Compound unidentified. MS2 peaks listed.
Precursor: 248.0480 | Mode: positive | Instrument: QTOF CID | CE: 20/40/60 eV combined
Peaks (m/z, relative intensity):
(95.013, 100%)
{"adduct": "[M+H-CH3OH]+", "formula": "C14H14ClNO3", "smiles": "O(C)C(CNC(=O)c1ccoc1)c1cccc(Cl)c1"}
